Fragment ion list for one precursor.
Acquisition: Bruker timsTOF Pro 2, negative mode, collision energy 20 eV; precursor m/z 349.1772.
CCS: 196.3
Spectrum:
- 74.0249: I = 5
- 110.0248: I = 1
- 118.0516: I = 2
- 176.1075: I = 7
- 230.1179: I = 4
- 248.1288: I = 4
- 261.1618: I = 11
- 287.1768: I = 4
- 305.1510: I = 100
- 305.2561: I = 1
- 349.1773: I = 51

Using [M-H]-, the arithmetic 349.1772 + 1.0073 gives 350.1845 Da for M.
Note: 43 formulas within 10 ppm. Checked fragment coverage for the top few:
C18H26N2O5 +0.9 ppm, 99%
C11H26N8O3S -1.1 ppm, 99%
C12H27N6O4P +3.8 ppm, 99%
C14H22N8O3 +8.5 ppm, 99%
Spectrum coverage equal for C18H26N2O5 and C14H22N8O3. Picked C18H26N2O5, +0.9 ppm, RDBE 7.
Annotated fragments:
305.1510 C16H21N2O4-, loss of C2H4O
287.1768 C17H23N2O2-, loss of CH2O3
261.1618 C15H21N2O2-, loss of C3H4O3
230.1179 C14H16NO2-, loss of C4H9NO3
176.1075 C11H14NO-, loss of C7H11NO4
74.0249 C2H4NO2-, loss of C16H21NO3; glycinate
Here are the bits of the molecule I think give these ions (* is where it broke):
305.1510 *C(NC(=O)C(C)NC(=O)c1ccc(C(C)(C)C)cc1)C(=O)O
287.1768 *C(C)C(*)NC(=O)C(C)NC(=O)c1ccc(C(C)(C)C)cc1
261.1618 *C(*)NC(=O)C(C)NC(=O)c1ccc(C(C)(C)C)cc1
230.1179 *C(=O)C(C)NC(=O)c1ccc(C(C)(C)C)cc1
Answer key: 2-[(2S)-2-[(4-tert-butylphenyl)formamido]propanamido]-3-hydroxybutanoic acid (C18H26N2O5); SMILES CC(NC(=O)c1ccc(C(C)(C)C)cc1)C(=O)NC(C(=O)O)C(C)O
Can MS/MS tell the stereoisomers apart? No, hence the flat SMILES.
